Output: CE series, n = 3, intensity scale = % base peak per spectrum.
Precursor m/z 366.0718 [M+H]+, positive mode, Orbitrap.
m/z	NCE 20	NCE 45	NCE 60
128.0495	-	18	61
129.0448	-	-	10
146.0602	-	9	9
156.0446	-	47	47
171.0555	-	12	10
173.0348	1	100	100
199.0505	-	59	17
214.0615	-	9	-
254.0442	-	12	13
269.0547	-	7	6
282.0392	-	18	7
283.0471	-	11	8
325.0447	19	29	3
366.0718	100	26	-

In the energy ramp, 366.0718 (C19H13FN3O2S+) starts as the base peak and 173.0348 (C9H5N2O2+) ends as it.
1. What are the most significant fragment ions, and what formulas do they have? 325.0447 C17H10FN2O2S+, 199.0505 C11H7N2O2+, 173.0348 C9H5N2O2+, 171.0555 C10H7N2O+
2. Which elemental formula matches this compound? C19H12FN3O2S
3. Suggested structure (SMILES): CC1=NN=C(c2cc3c(F)cccc3s2)c2cc3oc(=O)[nH]c3cc2C1
4. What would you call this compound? Afizagabar
